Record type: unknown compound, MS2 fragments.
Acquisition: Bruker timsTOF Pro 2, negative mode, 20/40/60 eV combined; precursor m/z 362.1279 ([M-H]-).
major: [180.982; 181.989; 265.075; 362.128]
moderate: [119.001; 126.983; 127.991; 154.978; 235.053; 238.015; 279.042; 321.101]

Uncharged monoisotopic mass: 363.1350. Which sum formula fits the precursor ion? C18H21ClN3O3-. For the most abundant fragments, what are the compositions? 181.989 C7H3ClN2O2-; 180.982 C7H2ClN2O2-; 126.983 C5H2ClNO-. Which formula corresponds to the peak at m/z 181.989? C7H3ClN2O2-. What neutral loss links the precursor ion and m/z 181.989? C11H18NO. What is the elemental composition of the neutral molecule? C18H22ClN3O3. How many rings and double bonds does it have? 9. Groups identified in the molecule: amide, pyridine, aryl chloride. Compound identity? 5-chloro-6-(cyclohexyloxy)-N-(5-ethyl-3-methyl-1,2-oxazol-4-yl)pyridine-3-carboxamide. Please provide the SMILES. CCc1onc(C)c1NC(=O)c1cnc(OC2CCCCC2)c(Cl)c1.
